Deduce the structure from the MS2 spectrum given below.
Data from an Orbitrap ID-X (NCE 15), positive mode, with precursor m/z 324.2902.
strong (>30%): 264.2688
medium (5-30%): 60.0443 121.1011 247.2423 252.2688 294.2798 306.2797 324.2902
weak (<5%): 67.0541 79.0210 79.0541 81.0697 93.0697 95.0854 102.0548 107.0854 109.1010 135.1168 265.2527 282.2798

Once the [M+H-H2O]+ adduct is accounted for, M = 324.2902 + 17.0033 = 341.2935 Da.
With 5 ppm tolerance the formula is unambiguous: C20H39NO3 (+1.4 ppm, RDBE 2).
Fragment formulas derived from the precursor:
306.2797 C20H36NO+, loss of water (H2O)
294.2798 C19H36NO+, loss of formaldehyde (CH2O)
264.2688 C18H34N+, loss of C2H4O2; d18:1 sphingoid base
252.2688 C17H34N+, loss of C3H4O2
247.2423 C18H31+, loss of C2H7NO2
121.1011 C9H13+, loss of C11H25NO2
60.0443 C2H6NO+, loss of C18H32O
Product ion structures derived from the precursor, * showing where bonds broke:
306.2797 *CC(NC(C)=O)C(*)C=CCCCCCCCCCCCCC
294.2798 *C(C=CCCCCCCCCCCCCC)C(*)NC(C)=O
121.1011 *C=CCCCCCCC*
60.0443 *NC(C)=O
Solution: N-acetylsphingosine (C20H39NO3), SMILES C(CC=CC(O)C(CO)NC(C)=O)CCCCCCCCCCC.
